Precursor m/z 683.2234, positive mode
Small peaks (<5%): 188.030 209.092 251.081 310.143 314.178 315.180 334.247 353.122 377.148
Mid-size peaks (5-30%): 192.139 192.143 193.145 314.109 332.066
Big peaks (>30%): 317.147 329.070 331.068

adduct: [2M+H]+
neutral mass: 341.1088
formula: C17H13F2N5O
instrument: Bruker timsTOF Pro 2
collision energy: 40 eV
ccs: 246.5
